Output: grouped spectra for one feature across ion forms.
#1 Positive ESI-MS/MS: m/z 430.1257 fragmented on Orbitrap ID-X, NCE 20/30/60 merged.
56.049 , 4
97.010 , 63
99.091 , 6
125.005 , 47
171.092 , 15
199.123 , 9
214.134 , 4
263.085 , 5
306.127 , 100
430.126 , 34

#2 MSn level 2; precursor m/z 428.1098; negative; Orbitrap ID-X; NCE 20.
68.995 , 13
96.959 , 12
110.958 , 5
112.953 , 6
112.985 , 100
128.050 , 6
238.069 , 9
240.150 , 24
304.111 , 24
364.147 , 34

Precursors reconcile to 429.1184 from 430.1257 as [M+H]+, 429.1171 from 428.1098 as [M-H]-.
Question: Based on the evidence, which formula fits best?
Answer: C21H23N3O3S2
Question: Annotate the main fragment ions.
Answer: from the [M+H]+ precursor, 306.127 C15H20N3O2S+, 199.123 C13H15N2+, 171.092 C11H11N2+, 125.005 C6H5OS+, 97.010 C5H5S+
Question: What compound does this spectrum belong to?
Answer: 1-[4-(4-METHYL-1,1-DIOXIDO-5-PHENYL-3-ISOTHIAZOLYL)-1,4-DIAZEPAN-1-YL]-2-(2-THIENYL)ETHANONE
Question: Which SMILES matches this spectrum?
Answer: CC1=C(c2ccccc2)S(=O)(=O)N=C1N1CCCN(C(=O)Cc2cccs2)CC1
